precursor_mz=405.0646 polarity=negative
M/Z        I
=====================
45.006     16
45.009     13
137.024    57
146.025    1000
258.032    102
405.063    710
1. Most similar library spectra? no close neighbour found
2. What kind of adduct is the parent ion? [M-H]-
3. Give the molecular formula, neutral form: C22H15ClN2O4
4. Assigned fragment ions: 258.032 C14H9ClNO2-; 146.025 C8H4NO2-
5. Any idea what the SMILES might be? O=C(Nc1ccc(Cl)cc1CN1C(=O)c2ccccc2C1=O)c1ccccc1O
6. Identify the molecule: CPPHA
7. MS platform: Orbitrap ID-X
8. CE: NCE 20
